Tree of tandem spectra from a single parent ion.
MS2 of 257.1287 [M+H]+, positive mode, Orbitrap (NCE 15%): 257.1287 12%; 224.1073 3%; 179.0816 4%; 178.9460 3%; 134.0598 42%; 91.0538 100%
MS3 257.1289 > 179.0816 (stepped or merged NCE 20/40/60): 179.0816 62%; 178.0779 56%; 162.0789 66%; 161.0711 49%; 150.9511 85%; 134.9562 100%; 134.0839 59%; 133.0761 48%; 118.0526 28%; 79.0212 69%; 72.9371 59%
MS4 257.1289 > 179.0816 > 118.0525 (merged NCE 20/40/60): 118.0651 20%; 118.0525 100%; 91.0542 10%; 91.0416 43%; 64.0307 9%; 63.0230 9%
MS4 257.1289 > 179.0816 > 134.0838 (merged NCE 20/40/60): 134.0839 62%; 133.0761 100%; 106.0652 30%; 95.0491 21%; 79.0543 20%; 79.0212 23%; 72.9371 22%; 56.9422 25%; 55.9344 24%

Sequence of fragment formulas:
C15H17N2O2+ -(C6H6)-> C9H11N2O2+ -(C2H5O2)-> C7H6N2+
C15H17N2O2+ -(C6H6)-> C9H11N2O2+ -(CHO2)-> C8H10N2+
{"formula": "C15H16N2O2", "smiles": "Cc1ccc(C(=O)NO)cc1NCc1ccccc1", "name": "TH34"}
